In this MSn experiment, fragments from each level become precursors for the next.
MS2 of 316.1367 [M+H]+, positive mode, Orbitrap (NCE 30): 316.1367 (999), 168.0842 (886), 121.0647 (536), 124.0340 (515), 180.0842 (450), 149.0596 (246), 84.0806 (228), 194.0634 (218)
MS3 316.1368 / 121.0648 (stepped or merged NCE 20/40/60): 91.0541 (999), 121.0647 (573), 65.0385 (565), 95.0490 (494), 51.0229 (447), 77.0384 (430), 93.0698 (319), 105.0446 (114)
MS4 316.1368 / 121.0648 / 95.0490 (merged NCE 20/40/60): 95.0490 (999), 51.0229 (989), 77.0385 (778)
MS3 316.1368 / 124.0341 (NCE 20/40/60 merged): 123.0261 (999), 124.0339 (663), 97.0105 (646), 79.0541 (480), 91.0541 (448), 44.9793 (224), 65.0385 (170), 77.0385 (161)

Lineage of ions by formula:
C18H22NO2S+, minus C10H13NOS gives C8H9O+, minus C2H2 gives C6H7O+
C18H22NO2S+, minus C11H14NO2 gives C7H8S+
Q: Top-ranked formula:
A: C18H21NO2S
Q: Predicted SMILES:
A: Cc1ccccc1OCC(=O)N1CCC(c2ccsc2)CC1
